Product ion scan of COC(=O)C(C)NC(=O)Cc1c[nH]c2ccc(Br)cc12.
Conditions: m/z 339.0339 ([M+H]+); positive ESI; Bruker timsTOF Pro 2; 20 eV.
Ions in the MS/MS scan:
207.9762	100	C9H7BrN+
104.0710	55	C4H10NO2+
279.0132	24	C12H12BrN2O+
339.0351	8	C14H16BrN2O3+
307.0092	5	C13H12BrN2O2+
